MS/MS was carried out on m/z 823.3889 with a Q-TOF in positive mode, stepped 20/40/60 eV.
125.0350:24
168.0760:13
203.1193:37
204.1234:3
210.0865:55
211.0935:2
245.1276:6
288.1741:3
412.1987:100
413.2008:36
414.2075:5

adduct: [2M+H]+
neutral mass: 411.1907
formula: C21H25N5O4
groups: amide, methoxy, benzene ring, morpholine, imidazole, pyrazole
smiles: n1(-c2cccc(OC)c2)nc(C)c(C2COCCN2C(=O)c2cn(C)c(=O)[nH]2)c1C
